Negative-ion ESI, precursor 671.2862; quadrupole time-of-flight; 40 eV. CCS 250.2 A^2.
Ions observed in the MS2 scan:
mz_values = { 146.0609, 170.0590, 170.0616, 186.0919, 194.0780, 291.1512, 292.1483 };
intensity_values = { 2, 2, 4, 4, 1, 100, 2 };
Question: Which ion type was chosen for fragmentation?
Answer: [2M-H]-
Question: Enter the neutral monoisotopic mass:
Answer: 336.1474
Question: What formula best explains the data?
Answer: C20H20N2O3
Question: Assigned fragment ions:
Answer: 291.1512 C19H19N2O-, 186.0919 C12H12NO-, 170.0616 C11H8NO-
Question: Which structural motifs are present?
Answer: carboxylic acid; amide; benzene ring; indole
Question: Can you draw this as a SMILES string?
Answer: CN(C(=O)CCc1ccc2[nH]ccc2c1)C(C(=O)O)c1ccccc1
